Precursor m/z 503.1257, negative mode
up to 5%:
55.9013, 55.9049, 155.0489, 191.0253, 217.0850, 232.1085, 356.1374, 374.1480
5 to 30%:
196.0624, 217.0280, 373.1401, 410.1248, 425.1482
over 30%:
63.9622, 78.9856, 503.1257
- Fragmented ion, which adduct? [M-H]-
- Give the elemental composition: C22H25ClN6O4S
- Annotated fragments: 425.1482 C21H22ClN6O2-; 78.9856 CH3O2S-; 63.9622 O2S-
- What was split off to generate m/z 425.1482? CH2O2S
- Candidate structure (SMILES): O=S(C)(=O)Nc1ccccc1Nc1nc(Nc2ccc(N3CCOCC3)cc2OC)ncc1Cl
- MS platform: Orbitrap ID-X, MSn scans merged into one pseudo-MS2
- Which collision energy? NCE 20/40/45/60 merged
